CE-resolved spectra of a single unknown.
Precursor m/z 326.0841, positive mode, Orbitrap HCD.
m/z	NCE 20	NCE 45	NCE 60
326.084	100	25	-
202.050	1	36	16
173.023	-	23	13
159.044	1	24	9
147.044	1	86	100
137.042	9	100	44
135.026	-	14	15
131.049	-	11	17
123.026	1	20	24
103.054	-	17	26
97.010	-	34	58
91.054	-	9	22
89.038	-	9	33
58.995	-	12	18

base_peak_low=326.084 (C18H16NO3S+); base_peak_high=147.044 (C9H7O2+)
{"adduct": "[M+H]+", "formula": "C18H15NO3S", "smiles": "O=C(c1cc(=O)c2ccccc2o1)N1CCC(c2cccs2)C1"}
